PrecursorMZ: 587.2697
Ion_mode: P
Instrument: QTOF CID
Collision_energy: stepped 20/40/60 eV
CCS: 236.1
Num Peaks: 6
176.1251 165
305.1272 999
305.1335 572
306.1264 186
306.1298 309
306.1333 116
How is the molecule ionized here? [2M+Na]+. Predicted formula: C14H22N2O2S.
